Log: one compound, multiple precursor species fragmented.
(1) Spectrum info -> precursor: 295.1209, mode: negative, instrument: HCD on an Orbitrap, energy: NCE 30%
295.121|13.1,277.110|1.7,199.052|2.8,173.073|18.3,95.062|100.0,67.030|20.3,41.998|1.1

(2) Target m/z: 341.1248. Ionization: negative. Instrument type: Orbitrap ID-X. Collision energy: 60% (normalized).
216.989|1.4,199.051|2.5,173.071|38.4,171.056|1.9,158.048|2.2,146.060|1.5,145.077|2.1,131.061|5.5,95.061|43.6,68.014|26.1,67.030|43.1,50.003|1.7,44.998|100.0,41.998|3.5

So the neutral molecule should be 296.1282 from 295.1209 as [M-H]-, 296.1266 from 341.1248 as [M+HCOO]-.
Neutral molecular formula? C16H16N4O2. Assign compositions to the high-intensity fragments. from the [M+HCOO]- precursor, 173.071 C10H9N2O-, 131.061 C8H7N2-, 95.061 C5H7N2-, 68.014 C3H2NO-, 67.030 C3H3N2-. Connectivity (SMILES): CCn1cc(C(=O)Nc2cc(-c3ncco3)ccc2C)cn1.
